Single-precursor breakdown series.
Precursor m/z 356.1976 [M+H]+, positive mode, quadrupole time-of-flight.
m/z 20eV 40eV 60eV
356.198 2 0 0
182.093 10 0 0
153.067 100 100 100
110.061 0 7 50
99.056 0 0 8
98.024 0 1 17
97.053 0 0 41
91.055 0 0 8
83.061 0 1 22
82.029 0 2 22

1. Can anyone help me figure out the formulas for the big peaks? 182.093 C8H12N3O2+, 153.067 C7H9N2O2+, 110.061 C6H8NO+, 97.053 C5H7NO+, 83.061 C4H7N2+, 82.029 C4H4NO+
2. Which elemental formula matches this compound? C20H25N3O3
3. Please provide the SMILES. Cc1cc(CCNC(=O)N2CC3(CCOCC3)C2c2ccccc2)on1
